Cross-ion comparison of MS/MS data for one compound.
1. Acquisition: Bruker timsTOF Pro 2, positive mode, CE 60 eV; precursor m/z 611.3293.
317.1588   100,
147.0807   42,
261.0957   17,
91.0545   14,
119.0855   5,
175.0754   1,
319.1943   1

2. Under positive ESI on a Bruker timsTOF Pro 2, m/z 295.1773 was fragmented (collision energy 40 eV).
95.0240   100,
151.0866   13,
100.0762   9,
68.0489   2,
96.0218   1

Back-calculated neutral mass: 294.1700 from 611.3293 as [2M+Na]+; 294.1700 from 295.1773 as [M+H]+.
- Formula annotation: C14H22N4O3
- Major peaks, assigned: from the [M+H]+ precursor, 151.0866 C8H11N2O+; 100.0762 C5H10NO+; 95.0240 C4H3N2O+
- Identify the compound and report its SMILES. C(=O)(c1cnn(C(C)(C)C)c1)N1CC(OC)CC1C(N)=O
